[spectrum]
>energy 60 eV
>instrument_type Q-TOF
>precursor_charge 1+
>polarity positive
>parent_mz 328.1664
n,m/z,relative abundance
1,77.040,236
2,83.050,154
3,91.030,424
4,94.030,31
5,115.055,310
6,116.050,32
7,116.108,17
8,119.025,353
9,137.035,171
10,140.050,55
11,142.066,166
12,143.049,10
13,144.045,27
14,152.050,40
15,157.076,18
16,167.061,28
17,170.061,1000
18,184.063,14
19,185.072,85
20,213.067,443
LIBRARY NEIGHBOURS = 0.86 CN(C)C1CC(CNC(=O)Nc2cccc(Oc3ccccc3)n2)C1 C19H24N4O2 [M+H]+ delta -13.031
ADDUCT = [M+H]+
FORMULA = C18H21N3O3
DIAGNOSTIC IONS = 77.040 = phenyl
SMILES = CN(CC1CCOC1)C(=O)Nc1cccc(Oc2ccccc2)n1
